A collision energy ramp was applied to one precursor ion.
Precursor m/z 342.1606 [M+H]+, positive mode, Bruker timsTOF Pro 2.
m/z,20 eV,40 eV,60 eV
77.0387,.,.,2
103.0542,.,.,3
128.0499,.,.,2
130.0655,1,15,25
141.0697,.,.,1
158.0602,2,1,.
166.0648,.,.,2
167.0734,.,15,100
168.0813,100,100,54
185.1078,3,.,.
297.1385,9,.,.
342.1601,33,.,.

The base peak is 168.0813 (C12H10N+) when the collision energy is low and 167.0734 (C12H9N+) when it is high.
What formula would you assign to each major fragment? 168.0813 C12H10N+; 167.0734 C12H9N+; 130.0655 C9H8N+. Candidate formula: C22H19N3O. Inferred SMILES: c1ccc2[nH]cc(CC(=O)NC(c3ccccc3)c3ccccn3)c2c1. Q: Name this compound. 2-(1H-indol-3-yl)-N-[phenyl(pyridin-2-yl)methyl]acetamide.
